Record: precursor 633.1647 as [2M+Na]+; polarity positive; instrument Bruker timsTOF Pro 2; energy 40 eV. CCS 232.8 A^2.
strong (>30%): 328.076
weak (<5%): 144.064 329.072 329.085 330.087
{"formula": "C16H13F2NO3", "smiles": "CN(C(=O)Cc1ccc2c(c1)OCO2)c1c(F)cccc1F"}
